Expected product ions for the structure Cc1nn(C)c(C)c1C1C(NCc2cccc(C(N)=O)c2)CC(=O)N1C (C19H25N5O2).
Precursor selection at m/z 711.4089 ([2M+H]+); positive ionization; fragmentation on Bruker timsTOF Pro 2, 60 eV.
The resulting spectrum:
Intense [>30%] | 134.059 [C8H8NO+], 222.149, 325.167 [C18H21N4O2+]
Moderate [5-30%] | 356.206 [C19H26N5O2+]
Ion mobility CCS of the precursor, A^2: 267.7
